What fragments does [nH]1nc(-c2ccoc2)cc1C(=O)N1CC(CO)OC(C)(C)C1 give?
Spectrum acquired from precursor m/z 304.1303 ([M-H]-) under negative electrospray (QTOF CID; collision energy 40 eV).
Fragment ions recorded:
304.1301 28 C15H18N3O4-
286.1191 2 C15H16N3O3-
276.1379 2
230.0939 6 C12H12N3O2-
200.0827 4 C11H10N3O-
177.0305 34 C8H5N2O3-
162.0670 4 C8H8N3O-
161.0349 3 C8H5N2O2-
159.0188 3 C8H3N2O2-
149.0343 5 C7H5N2O2-
148.0515 2 C7H6N3O-
147.0444 3
133.0409 100 C7H5N2O-
132.0329 41 C7H4N2O-
131.0242 6 C7H3N2O-
105.0454 34 C6H5N2-
CCS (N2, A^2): 173.2
